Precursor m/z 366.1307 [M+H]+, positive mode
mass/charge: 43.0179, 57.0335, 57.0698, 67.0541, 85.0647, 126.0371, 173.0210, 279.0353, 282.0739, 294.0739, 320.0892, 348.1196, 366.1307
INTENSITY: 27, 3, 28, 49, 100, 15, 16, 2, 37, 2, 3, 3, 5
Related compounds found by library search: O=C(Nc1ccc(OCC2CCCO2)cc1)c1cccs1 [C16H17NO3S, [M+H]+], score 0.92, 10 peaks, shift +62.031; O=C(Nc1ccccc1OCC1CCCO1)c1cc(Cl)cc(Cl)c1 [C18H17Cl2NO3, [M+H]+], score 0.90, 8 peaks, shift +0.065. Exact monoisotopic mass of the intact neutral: 365.1239. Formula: C19H18F3NO3. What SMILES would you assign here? O=C(Nc1ccc(OCC2CCCO2)cc1)c1cccc(C(F)(F)F)c1. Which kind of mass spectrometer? Orbitrap ID-X. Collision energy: NCE 30.
